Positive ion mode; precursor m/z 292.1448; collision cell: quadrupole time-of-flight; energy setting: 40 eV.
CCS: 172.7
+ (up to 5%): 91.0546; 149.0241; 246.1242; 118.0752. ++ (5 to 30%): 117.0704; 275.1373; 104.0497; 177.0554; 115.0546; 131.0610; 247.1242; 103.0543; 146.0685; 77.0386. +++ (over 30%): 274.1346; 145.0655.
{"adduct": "[M+H]+", "formula": "C18H17N3O", "groups": "amide; benzene ring; pyrazole", "smiles": "c1(NC(=O)c2ccc3c(c2)CCC3)ccc(C)c2cn[nH]c12"}
